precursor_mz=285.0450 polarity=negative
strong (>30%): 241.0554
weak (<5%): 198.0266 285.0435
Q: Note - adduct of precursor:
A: [M-H]-
Q: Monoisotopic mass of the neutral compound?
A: 286.0524
Q: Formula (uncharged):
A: C13H10N4O2S
Q: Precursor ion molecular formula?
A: C13H9N4O2S-
Q: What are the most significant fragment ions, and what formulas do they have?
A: 241.0554 C12H9N4S-
Q: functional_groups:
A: carboxylic acid, benzene ring, thiazole
Q: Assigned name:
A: 2-[2-(1-methyl-1H-1,2,3-triazol-5-yl)ethenyl]-1,3-benzothiazole-6-carboxylic acid
Q: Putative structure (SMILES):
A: Cn1nncc1C=Cc1nc2ccc(C(=O)O)cc2s1
Q: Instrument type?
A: Bruker timsTOF Pro 2
Q: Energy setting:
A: 20 eV
Q: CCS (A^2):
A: 198.1
